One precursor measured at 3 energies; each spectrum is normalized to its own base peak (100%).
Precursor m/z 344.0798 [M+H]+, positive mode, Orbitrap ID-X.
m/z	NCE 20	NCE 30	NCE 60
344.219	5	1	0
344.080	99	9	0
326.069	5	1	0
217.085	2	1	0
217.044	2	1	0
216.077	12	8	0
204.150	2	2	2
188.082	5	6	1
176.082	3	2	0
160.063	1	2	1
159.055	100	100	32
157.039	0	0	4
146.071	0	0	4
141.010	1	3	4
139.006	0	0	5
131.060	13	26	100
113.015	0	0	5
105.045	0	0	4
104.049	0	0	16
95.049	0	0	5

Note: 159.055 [C9H7N2O+] is the top peak at low CE, replaced by 131.060 [C8H7N2+] once the energy is high.
FORMULA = C17H14ClN3O3
SMILES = O=C(COc1ccc(Cl)cc1)NCc1nccnc1-c1ccoc1
